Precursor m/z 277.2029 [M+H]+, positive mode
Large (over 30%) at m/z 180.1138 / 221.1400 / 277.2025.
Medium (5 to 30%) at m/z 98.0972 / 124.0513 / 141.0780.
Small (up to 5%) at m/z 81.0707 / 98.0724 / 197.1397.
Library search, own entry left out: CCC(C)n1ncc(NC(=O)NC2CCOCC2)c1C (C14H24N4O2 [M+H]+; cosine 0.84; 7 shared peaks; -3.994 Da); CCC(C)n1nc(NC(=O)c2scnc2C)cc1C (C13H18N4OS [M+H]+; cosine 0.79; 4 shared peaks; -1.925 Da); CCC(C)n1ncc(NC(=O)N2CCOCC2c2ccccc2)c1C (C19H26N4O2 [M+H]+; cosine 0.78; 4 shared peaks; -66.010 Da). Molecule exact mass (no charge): 276.1950. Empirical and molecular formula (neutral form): C15H24N4O. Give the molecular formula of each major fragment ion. 221.1400 C11H17N4O+; 180.1138 C9H14N3O+; 141.0780 C5H9N4O+; 124.0513 C5H6N3O+; 98.0972 C6H12N+. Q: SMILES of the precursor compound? CCC(C)n1ncc(NC(=O)NC2CC=CCC2)c1C. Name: 3-[1-(butan-2-yl)-5-methyl-1H-pyrazol-4-yl]-1-(cyclohex-3-en-1-yl)urea. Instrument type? Bruker timsTOF Pro 2. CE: 20 eV. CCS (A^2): 175.9.
